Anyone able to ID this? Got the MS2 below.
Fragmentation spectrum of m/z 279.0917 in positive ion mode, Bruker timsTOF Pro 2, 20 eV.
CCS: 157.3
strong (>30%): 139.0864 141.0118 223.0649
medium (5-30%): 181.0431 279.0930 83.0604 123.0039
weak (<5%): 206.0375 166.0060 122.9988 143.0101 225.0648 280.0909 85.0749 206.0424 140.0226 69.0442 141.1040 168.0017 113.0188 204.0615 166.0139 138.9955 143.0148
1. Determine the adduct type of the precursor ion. [M+H-CH3OH]+
2. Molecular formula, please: C13H18N4O3S
3. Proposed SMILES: CCc1nc(C(C)(C)NC(=O)c2scnc2COC)no1
4. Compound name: N-[2-(5-ethyl-1,2,4-oxadiazol-3-yl)propan-2-yl]-4-(methoxymethyl)-1,3-thiazole-5-carboxamide
